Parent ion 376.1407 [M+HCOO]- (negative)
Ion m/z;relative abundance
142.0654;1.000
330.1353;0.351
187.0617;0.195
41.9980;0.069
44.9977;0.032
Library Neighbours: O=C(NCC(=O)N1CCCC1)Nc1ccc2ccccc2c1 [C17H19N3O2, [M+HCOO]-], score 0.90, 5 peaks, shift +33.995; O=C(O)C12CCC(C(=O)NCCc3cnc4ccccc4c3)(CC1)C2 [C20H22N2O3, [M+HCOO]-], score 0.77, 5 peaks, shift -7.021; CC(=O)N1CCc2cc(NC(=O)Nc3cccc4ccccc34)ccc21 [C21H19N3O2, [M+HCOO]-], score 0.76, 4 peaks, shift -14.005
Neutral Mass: 331.1433
Formula: C19H17N5O
Precursor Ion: C20H18N5O3-
Fragments: 330.1353 C19H16N5O-, 187.0617 C9H7N4O-, 142.0654 C10H8N-, 41.9980 CNO-
Groups: urea; benzene ring; pyridine
Smiles: c1ccc2nnc(CCNC(=O)Nc3cccc4ccccc34)n2c1
Instrument: Orbitrap ID-X
Collision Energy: 20% (normalized)
